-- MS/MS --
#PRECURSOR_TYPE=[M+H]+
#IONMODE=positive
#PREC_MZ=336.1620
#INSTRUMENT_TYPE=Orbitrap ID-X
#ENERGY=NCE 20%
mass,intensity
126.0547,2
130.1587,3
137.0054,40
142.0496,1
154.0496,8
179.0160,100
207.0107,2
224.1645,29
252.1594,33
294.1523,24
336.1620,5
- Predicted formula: C18H25NO3S
- Connectivity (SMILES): CCCCC(CC)CN1C(=O)C(O)=C(C(C)=O)C1c1cccs1
